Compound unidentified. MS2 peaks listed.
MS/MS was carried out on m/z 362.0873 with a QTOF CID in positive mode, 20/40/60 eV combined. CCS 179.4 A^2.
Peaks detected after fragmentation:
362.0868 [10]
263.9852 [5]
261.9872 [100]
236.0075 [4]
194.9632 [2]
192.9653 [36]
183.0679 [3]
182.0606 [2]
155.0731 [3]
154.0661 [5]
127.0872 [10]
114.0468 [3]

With [M+H]+ as the ion type, we get M = 362.0873 - 1.0073 = 361.0800.
Elemental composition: C17H20BrN3O, +2.9 ppm, RDBE 9.
So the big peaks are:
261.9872 C12H9BrNO+, loss of C5H12N2
236.0075 C11H11BrN+, loss of C6H10N2O
155.0731 C11H9N+, loss of C6H12BrN2O
154.0661 C11H8N+, loss of C6H13BrN2O
127.0872 C6H11N2O+, loss of C11H10BrN
Pieces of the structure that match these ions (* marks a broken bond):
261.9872 *C(=O)c1ccc(-c2ccccc2Br)n1C
236.0075 *c1ccc(-c2ccccc2Br)n1C
155.0731 *c1ccccc1-c1ccc(*)n1C
154.0661 *c1ccccc1-c1ccc(*)n1C
The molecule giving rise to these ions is c1ccc(Br)c(-c2ccc(C(=O)N3CCC(CN)C3)n2C)c1 (C17H20BrN3O).
Isomers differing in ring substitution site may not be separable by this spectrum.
